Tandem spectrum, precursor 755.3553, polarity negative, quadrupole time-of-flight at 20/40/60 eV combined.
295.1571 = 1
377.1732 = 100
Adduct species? [2M-H]-. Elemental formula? C20H22N6O2. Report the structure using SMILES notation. Cc1ccc(N2CCCC(NC(=O)c3ccc(-n4cc[nH]c4=O)cc3)C2)nn1.
